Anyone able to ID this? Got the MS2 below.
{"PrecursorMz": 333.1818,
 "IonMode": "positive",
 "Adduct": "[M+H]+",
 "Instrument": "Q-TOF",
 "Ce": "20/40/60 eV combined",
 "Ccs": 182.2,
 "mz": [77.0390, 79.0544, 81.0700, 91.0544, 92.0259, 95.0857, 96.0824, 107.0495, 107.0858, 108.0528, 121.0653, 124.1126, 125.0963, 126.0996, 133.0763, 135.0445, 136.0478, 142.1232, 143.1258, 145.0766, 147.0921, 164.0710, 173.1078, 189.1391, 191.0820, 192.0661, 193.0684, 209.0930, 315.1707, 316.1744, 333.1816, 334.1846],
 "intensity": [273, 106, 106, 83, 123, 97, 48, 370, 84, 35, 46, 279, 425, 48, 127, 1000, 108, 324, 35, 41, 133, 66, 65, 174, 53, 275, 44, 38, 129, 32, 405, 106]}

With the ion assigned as [M+H]+, the free molecule has mass 333.1818 - 1.0073 = 332.1745.
Only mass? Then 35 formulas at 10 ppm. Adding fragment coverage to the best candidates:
C11H24N8O2S +0.7 ppm, 82%
C18H24N2O4 +2.8 ppm, 91%
C12H25N6O3P +5.9 ppm, 82%
C11H21FN8O3 +7.4 ppm, 82%
C13H22F2N6O2 -8.1 ppm, 78%
C18H24N2O4 explains m/z 189.1391 as C12H17N2+, a fragment for which C11H24N8O2S has no subformula.
Preferred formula C18H24N2O4 -- +2.8 ppm, RDBE 8, strongest fragment support.
Proposed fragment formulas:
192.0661 C10H10NO3+, loss of C8H15NO
189.1391 C12H17N2+, loss of C6H8O4
147.0921 C9H11N2+, loss of C9H14O4
142.1232 C8H16NO+, loss of C10H9NO3
135.0445 C8H7O2+, loss of C10H18N2O2; methylenedioxybenzyl or methoxybenzoyl
125.0963 C8H13O+, loss of C10H12N2O3
124.1126 C8H14N+, loss of C10H11NO4
107.0495 C7H7O+, loss of C11H18N2O3
77.0390 C6H5+, loss of C12H20N2O4; phenyl
Interpreted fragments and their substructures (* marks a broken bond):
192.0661 *C(=O)CNC(=O)c1cccc(OC)c1
142.1232 *NC1(C)CCOC1C1CC1
135.0445 *C(=O)c1cccc(OC)c1
125.0963 *C1(C)CCOC1C1CC1
This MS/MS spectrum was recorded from COc1cccc(C(=O)NCC(=O)NC2(C)CCOC2C2CC2)c1, which has the formula C18H24N2O4.
